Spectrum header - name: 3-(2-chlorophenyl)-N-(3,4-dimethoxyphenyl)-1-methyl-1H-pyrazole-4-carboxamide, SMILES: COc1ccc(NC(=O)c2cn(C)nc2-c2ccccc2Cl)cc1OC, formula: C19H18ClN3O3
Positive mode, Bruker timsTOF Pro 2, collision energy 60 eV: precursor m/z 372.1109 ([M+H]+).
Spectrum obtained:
major: 150.011, 178.006, 184.063, 219.033 [C11H8ClN2O+]. moderate: 111.000 [C6H4Cl+], 123.000, 127.055, 128.058, 129.057, 155.061 [C10H7N2+], 156.068 [C10H8N2+], 163.991, 164.028, 183.056 [C11H7N2O+], 192.021, 204.009. minor: 162.011 [C9H5ClN+], 176.014.
CCS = 187.6
